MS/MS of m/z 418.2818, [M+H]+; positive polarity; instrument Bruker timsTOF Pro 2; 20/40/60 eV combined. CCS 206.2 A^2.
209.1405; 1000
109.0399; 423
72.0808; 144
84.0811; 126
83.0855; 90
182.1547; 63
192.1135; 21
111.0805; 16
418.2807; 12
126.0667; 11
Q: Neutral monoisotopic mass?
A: 417.2740
Q: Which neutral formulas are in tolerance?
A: C17H38F3N5OS (-0.9 ppm), C22H35N5O3 (+1.3 ppm), C17H36ClN9O (+3.3 ppm), C19H36F5N3O (-8.0 ppm), C19H37ClFN7 (-9.1 ppm); 30 CHNOPSFCl formulas within 10 ppm
Q: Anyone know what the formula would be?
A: C22H35N5O3
Q: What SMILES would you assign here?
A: CC(C)C(NC(=O)C1CCCCC1)C(=O)N1CCC(NC(=O)c2cnn(C)c2)CC1
Q: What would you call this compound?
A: N-{1-[2-(cyclohexylformamido)-3-methylbutanoyl]piperidin-4-yl}-1-methyl-1H-pyrazole-4-carboxamide
